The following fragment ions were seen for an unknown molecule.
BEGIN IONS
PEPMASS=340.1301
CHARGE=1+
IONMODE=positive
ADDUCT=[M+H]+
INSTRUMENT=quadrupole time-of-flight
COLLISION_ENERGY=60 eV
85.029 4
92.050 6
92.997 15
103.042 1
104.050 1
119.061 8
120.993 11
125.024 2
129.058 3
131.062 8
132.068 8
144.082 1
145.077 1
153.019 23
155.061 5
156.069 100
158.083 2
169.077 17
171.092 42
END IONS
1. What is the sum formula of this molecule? C18H17N3O4
2. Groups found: ester; amide; methoxy; benzene ring; pyrrolidine; furan; imidazole
3. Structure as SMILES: o1cc(C(=O)OC)cc1C(=O)N1CCCC1c1nc2ccccc2[nH]1
4. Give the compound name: methyl 5-[2-(1H-1,3-benzodiazol-2-yl)pyrrolidine-1-carbonyl]furan-3-carboxylate
